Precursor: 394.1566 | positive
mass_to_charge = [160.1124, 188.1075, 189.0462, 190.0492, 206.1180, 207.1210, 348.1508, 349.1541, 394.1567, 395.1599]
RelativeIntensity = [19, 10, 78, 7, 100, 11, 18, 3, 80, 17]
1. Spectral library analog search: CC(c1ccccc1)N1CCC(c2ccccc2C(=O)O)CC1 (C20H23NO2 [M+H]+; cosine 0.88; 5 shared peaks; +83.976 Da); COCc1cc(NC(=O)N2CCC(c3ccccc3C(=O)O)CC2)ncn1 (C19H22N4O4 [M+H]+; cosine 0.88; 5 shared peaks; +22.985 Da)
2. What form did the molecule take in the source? [M+H]+
3. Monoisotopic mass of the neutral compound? 393.1489
4. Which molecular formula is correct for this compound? C22H20FN3O3
5. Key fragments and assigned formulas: 348.1508 C21H19FN3O+; 206.1180 C12H16NO2+; 189.0462 C10H6FN2O+; 188.1075 C12H14NO+; 160.1124 C11H14N+
6. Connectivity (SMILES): O=C(c1c[nH]nc1-c1ccc(F)cc1)N1CCC(C(=O)O)(c2ccccc2)CC1
7. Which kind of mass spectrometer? Bruker timsTOF Pro 2
8. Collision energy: 20 eV
9. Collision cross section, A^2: 192.8
